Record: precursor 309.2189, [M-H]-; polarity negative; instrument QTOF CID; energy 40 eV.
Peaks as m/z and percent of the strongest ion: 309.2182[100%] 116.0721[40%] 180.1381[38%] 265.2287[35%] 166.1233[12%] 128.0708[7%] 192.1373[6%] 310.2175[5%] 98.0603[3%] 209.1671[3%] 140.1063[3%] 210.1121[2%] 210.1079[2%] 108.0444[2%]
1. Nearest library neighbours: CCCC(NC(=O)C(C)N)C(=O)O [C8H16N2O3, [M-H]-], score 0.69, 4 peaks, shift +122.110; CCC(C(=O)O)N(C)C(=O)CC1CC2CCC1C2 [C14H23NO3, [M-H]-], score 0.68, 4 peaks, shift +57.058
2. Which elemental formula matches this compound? C17H30N2O3
3. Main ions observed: 265.2287 C16H29N2O-, 209.1671 C12H21N2O-, 192.1373 C12H18NO-, 180.1381 C11H18NO-, 166.1233 C10H16NO-, 128.0708 C6H10NO2-, 116.0721 C5H10NO2-, 98.0603 C5H8NO-
4. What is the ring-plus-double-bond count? 4
5. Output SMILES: O=C(O)CCCCN1CCCC(C(=O)NC2CCCCC2)C1
